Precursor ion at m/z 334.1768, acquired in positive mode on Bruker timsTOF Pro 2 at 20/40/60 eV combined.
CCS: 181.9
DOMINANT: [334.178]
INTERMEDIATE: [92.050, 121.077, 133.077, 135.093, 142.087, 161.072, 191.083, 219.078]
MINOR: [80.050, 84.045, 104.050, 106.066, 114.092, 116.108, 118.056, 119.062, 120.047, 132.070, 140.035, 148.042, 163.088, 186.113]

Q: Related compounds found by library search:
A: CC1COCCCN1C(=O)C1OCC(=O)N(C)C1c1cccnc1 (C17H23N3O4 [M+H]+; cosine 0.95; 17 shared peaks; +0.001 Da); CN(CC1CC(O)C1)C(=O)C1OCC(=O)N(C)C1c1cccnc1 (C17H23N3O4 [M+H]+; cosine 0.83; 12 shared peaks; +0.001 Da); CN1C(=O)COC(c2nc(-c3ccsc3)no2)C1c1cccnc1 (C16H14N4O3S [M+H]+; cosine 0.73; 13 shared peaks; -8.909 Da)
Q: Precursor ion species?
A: [M+H]+
Q: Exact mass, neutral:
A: 333.1689
Q: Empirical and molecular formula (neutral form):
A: C17H23N3O4
Q: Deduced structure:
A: CC1CN(C(=O)C2OCC(=O)N(C)C2c2cccnc2)CCCO1
